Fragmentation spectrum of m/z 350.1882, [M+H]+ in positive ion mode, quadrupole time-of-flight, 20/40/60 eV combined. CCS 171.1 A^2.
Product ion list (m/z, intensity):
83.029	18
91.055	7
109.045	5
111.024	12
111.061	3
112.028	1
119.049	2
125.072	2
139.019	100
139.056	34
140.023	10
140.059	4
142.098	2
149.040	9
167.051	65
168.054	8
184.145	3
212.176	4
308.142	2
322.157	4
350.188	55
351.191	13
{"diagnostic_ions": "109.045 = fluorobenzyl", "formula": "C18H24FN3O3", "groups": "amide; urea; benzene ring; piperidine; aryl fluoride", "smiles": "CCOc1c(F)cccc1C(=O)N1CCC2C(C1)NC(=O)N2C(C)C", "name": "(3aR,7aS)-5-(2-ethoxy-3-fluorobenzoyl)-1-(propan-2-yl)-octahydro-1H-imidazo[4,5-c]pyridin-2-one"}
